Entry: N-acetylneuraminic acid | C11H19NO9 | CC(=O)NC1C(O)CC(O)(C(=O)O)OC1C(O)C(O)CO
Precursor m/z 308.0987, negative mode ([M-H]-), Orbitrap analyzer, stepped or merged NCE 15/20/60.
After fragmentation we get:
high (over 30%): 87.008
mid (5 to 30%): 98.060,119.034,170.045,308.098
low (up to 5%): 59.013,101.024,290.087
